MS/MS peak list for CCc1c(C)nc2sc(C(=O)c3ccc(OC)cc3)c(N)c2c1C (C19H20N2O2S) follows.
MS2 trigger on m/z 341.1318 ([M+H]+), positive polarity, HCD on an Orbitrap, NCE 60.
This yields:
95.049 Th, 4 <C6H7O+>
135.044 Th, 75 <C8H7O2+>
178.069 Th, 15
190.055 Th, 5 <C10H10N2S+>
205.079 Th, 97 <C11H13N2S+>
206.087 Th, 4 <C11H14N2S+>
231.095 Th, 5
233.074 Th, 50 <C12H13N2OS+>
269.111 Th, 4 <C16H17N2S+>
281.111 Th, 4 <C17H17N2S+>
283.090 Th, 10 <C16H15N2OS+>
297.105 Th, 100 <C17H17N2OS+>
298.113 Th, 4 <C17H18N2OS+>
309.105 Th, 11 <C18H17N2OS+>
311.085 Th, 22 <C17H15N2O2S+>
325.100 Th, 45 <C18H17N2O2S+>
326.108 Th, 30 <C18H18N2O2S+>
341.131 Th, 41 <C19H21N2O2S+>
